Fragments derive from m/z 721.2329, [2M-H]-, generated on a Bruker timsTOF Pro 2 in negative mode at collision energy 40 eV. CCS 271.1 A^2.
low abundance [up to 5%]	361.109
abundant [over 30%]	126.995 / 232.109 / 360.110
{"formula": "C18H20ClN3O3", "fragments": "232.109 C12H14N3O2-; 126.995 C6H4ClO-", "groups": "amide; benzene ring; pyrazole; aryl chloride", "smiles": "CC1Cc2c(C(=O)N3CC(Oc4ccccc4Cl)C3)n[nH]c2C(C)O1"}
